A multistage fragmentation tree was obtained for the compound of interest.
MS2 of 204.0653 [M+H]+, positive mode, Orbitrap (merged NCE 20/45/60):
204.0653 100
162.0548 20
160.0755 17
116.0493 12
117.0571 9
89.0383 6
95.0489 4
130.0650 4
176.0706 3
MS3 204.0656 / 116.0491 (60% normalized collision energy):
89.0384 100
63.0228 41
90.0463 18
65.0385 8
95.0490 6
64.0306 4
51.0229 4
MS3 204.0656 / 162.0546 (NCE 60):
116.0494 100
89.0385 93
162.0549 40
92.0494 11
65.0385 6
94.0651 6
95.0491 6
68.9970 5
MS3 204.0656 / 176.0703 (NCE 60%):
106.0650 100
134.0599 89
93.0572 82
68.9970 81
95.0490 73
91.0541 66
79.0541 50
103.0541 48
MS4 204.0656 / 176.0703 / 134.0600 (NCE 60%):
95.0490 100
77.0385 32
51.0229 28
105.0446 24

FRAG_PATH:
C11H10NO3+, minus C3H4O3 gives C8H6N+
C11H10NO3+, minus C2H2O gives C9H8NO2+
C11H10NO3+, minus CO gives C10H10NO2+, minus C2H2O gives C8H8NO+
{"formula": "C11H9NO3", "smiles": "Cn1c(C(=O)O)cc(=O)c2ccccc21"}
